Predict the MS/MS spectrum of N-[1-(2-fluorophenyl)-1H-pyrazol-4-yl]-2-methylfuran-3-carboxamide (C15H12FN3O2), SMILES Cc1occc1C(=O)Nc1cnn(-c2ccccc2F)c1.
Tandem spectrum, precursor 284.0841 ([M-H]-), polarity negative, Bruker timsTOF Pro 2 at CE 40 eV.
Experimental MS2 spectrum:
{81.0352;254, 120.0253;520, 147.0360;149, 148.0428;177, 149.0520;298, 159.0358;446 C9H4FN2-, 175.0310;1000, 213.0478;115}
Collision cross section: 167.6
